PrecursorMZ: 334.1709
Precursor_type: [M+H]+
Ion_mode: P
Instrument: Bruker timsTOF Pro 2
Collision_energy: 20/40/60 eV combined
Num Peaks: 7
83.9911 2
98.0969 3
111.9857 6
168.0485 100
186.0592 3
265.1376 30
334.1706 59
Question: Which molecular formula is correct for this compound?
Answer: C16H23N5OS
Question: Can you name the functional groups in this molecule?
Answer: amide; piperidine; thiazole
Question: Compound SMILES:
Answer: CC(C)(C)c1nc(C(=O)N2CCC(Cn3cncn3)CC2)cs1
